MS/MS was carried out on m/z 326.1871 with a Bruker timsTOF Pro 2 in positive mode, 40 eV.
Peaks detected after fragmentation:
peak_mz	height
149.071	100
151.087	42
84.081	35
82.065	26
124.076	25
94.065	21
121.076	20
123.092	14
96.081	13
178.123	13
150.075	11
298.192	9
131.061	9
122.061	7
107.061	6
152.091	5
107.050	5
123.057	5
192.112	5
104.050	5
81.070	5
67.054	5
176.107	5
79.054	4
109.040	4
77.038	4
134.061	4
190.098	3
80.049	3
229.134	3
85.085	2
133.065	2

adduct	[M+H]+
precursor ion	C19H24N3O2+
formula	C19H23N3O2
rdbe	10
smiles	CC(C)c1ncncc1C(=O)N1CCC(Oc2ccccc2)CC1
